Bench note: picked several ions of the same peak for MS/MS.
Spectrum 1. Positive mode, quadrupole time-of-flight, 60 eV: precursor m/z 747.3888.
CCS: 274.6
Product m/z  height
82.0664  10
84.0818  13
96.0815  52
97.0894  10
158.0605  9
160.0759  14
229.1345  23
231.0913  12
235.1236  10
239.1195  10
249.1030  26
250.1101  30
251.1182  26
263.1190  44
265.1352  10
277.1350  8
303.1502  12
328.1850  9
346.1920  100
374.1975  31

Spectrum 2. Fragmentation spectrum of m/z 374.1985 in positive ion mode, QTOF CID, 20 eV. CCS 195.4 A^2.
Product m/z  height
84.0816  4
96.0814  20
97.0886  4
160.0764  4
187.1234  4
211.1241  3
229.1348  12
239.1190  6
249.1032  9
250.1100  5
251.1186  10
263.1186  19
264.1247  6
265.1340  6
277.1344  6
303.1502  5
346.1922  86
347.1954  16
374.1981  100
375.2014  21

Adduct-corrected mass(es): 373.1908 from 747.3888 as [2M+H]+, 373.1912 from 374.1985 as [M+H]+.
Assigned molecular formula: C22H23N5O. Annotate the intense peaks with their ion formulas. from the [M+H]+ precursor, 187.1234 C12H15N2+; 96.0814 C6H10N+; 84.0816 C5H10N+. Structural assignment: c1(C(=O)N2CC3CCCN3Cc3ccccc32)cn(-c2ccc(C)cc2)nn1. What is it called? 9-[1-(4-methylphenyl)-1H-1,2,3-triazole-4-carbonyl]-3,9-diazatricyclo[8.4.0.0,3,7]tetradeca-1(14),10,12-triene.
